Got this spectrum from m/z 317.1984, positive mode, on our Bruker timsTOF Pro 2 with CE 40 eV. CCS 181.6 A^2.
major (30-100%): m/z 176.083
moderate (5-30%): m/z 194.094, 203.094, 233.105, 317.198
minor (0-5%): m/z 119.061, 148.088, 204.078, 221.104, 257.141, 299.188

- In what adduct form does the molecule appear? [M+H]+
- Which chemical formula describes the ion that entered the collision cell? C17H25N4O2+
- Which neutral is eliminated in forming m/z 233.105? C6H12
- Molecular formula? C17H24N4O2
- DBE: 8
- Give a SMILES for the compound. CCC1C(C)CCN1C(=O)c1cc(N2CCNC(=O)C2)ccn1
